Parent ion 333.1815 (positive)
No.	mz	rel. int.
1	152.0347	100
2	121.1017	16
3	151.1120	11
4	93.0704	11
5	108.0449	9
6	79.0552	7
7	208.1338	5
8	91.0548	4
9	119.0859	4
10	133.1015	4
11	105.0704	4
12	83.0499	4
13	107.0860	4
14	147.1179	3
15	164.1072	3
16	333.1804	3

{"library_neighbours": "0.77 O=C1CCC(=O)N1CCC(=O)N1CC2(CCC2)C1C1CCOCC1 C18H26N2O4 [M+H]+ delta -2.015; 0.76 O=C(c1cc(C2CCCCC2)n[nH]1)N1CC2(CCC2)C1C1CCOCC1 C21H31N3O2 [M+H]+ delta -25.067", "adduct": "[M+H]+", "candidate_formulas": "C10H26ClFN6O3 (+1.0 ppm), C18H24N2O4 (+1.9 ppm), C13H25ClN6O2 (+4.4 ppm), C15H28N2O4S (-8.3 ppm); 35 CHNOPSFCl formulas within 10 ppm", "formula": "C18H24N2O4", "fragments": "208.1338 C12H18NO2+, 152.0347 C7H6NO3+, 151.1120 C10H15O+, 121.1017 C9H13+, 108.0449 C6H6NO+, 93.0704 C7H9+, 91.0548 C7H7+, 79.0552 C6H7+", "rdbe": "8", "smiles": "C1CCC2C1C1(CCOCC1)CN2C(=O)c1ccc(C(=O)O)n1C", "instrument": "Bruker timsTOF Pro 2", "collision_energy": "40 eV", "ccs": "179.7"}
